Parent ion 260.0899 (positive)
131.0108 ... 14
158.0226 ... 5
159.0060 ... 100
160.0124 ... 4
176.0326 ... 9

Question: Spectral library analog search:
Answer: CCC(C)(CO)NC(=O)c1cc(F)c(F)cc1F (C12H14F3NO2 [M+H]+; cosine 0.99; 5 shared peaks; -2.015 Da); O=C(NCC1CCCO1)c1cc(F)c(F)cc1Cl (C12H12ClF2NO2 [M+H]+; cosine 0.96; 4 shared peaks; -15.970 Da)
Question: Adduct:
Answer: [M+H-CH3OH]+
Question: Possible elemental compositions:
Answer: C8H14FN7O4 (-1.0 ppm), C13H16F3NO3 (+2.1 ppm), C10H18ClN5O3 (-3.4 ppm), C9H15F2N7S (+3.7 ppm); 31 CHNOPSFCl formulas within 10 ppm
Question: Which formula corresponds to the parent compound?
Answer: C13H16F3NO3
Question: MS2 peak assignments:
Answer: 176.0326 C7H5F3NO+, 159.0060 C7H2F3O+, 131.0108 C6H2F3+
Question: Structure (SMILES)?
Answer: C(C)(CCO)(COC)NC(=O)c1cc(F)c(F)cc1F
Question: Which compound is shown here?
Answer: 2,4,5-trifluoro-N-(4-hydroxy-1-methoxy-2-methylbutan-2-yl)benzamide
Question: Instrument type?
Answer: Bruker timsTOF Pro 2
Question: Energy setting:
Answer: 40 eV
Question: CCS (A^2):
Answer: 148.2
